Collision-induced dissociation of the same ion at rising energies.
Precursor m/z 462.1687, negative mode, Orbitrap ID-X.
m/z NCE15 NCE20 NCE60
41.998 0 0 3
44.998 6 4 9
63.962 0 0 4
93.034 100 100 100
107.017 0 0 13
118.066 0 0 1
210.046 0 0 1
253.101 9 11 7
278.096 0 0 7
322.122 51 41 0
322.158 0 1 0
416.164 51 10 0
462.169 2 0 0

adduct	[M+HCOO]-
fragments	416.164 C21H26N3O4S-; 322.122 C15H20N3O3S-; 253.101 C12H17N2O2S-; 107.017 C3H7O2S-; 93.034 C6H5O-
formula	C21H27N3O4S
smiles	CCCS(=O)(=O)N1CCc2ccc(NC(=O)NCCOc3ccccc3)cc2C1
